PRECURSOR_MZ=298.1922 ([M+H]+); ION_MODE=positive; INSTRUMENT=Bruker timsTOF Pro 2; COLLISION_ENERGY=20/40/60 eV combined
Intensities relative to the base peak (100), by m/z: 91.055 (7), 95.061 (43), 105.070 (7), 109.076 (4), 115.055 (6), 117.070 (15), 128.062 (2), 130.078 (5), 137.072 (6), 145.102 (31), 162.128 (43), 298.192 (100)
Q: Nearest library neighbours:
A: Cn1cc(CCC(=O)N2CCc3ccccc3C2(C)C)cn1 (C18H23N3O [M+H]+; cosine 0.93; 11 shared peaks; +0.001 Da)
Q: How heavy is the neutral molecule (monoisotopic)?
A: 297.1841
Q: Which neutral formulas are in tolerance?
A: C15H24FN3O2 (-1.1 ppm), C18H23N3O (+2.7 ppm), C8H21F2N9O (+4.1 ppm), C13H29FNO3P (-6.7 ppm); 14 CHNOPSFCl formulas within 10 ppm
Q: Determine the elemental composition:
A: C18H23N3O
Q: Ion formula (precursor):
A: C18H24N3O+
Q: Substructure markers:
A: 91.055 = benzyl/tropylium
Q: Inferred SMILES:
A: CCC1c2ccccc2CCN1C(=O)CCc1cnn(C)c1
